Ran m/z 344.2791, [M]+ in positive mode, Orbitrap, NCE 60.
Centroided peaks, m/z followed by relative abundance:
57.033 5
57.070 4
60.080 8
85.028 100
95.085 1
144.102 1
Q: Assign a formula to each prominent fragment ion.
85.028 C4H5O2+; 60.080 C3H10N+; 57.070 C4H9+; 57.033 C3H5O+
Identify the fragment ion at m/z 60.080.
C3H10N+
Neutral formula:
C19H38NO4+
Compound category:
Lipids and lipid-like molecules > Fatty Acyls > Fatty acid esters
Functional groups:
carboxylic acid, ester, quaternary ammonium, long alkyl chain
Output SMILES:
CCCCCCCCCCCC(=O)OC(CC(=O)O)C[N+](C)(C)C
Assigned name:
Lauroylcarnitine
